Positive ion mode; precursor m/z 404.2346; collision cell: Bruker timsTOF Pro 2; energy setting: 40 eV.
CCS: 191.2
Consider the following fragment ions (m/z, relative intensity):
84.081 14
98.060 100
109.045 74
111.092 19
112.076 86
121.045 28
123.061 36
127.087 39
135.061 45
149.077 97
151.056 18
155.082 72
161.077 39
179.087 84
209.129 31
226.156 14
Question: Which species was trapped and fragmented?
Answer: [M+H]+
Question: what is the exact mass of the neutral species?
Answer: 403.2271
Question: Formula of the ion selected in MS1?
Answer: C22H31FN3O3+
Question: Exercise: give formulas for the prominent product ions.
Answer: 149.077 C10H10F+; 112.076 C6H10NO+; 98.060 C5H8NO+
Question: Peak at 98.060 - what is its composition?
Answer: C5H8NO+
Question: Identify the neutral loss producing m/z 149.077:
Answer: C12H21N3O3
Question: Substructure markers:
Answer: 109.045 = fluorobenzyl
Question: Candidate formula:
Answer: C22H30FN3O3
Question: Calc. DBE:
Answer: 9
Question: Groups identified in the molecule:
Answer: amide, urea, benzene ring, piperidine, pyrrolidine, aryl fluoride
Question: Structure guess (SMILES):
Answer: O=C(NC1(c2ccc(F)cc2)CCOCC1)C1CCN(C(=O)N2CCCC2)CC1
